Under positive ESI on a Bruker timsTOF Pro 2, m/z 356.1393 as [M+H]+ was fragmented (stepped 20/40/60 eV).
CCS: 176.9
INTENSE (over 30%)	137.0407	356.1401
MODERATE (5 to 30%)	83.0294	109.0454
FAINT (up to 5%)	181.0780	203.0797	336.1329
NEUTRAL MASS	355.1308
PRECURSOR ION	C17H18F4N3O+
FORMULA	C17H17F4N3O
RDBE	9
GROUPS	amide; benzene ring; piperidine; imidazole; trifluoromethyl; aryl fluoride
SMILES	Cc1ccc(F)c(C(=O)N2CCCC(c3ncc(C(F)(F)F)[nH]3)C2)c1
